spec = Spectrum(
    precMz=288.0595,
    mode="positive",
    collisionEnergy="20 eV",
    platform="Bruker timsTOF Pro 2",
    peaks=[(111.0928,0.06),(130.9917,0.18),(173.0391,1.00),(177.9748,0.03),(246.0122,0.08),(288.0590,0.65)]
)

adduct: [M+H]+
formula: C9H13N5O2S2
smiles: n1cc(S(=O)(=O)Nc2nnc(C)s2)cn1C(C)C
